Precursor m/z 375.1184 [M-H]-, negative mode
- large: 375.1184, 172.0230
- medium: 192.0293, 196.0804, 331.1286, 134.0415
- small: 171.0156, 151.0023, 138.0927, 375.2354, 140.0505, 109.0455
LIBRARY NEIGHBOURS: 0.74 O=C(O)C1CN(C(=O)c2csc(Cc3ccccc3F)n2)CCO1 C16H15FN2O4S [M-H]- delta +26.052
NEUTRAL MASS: 376.1257
FORMULA: C19H21FN2O3S
PRECURSOR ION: C19H20FN2O3S-
NEUTRAL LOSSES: CO2 (carbon dioxide) to 331.1286
GROUPS: carboxylic acid; amide; benzene ring; piperidine; thiazole; aryl fluoride
SMILES: O=C(O)CCC1CCCCN1C(=O)c1csc(Cc2ccccc2F)n1
NAME: 3-(1-{2-[(2-fluorophenyl)methyl]-1,3-thiazole-4-carbonyl}piperidin-2-yl)propanoic acid
INSTRUMENT: Bruker timsTOF Pro 2
COLLISION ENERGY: stepped 20/40/60 eV
CCS: 185.4
